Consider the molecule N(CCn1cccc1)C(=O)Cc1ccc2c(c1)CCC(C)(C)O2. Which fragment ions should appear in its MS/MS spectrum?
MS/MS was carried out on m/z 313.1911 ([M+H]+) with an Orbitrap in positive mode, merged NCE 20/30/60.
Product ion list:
mz,intensity,formula
175.112,999,C12H15O+
111.092,495,C6H11N2+
313.191,327,C19H25N2O2+
246.149,289,C15H20NO2+
133.064,263,C9H9O+
157.101,207,C12H13+
119.049,90,C8H7O+
229.133,70,C14H17N2O+
